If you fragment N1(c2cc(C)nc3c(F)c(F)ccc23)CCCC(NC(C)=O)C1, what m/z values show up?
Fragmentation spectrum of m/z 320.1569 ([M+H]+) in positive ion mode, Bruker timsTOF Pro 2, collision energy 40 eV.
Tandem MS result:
- less abundant [5-30%]: 207.073 [C11H9F2N2+]	233.089 [C13H11F2N2+]	279.132
- abundant [>30%]: 84.082 [C5H10N+]	126.092 [C7H12NO+]	195.073 [C10H9F2N2+]	261.120 [C15H15F2N2+]	320.158 [C17H20F2N3O+]
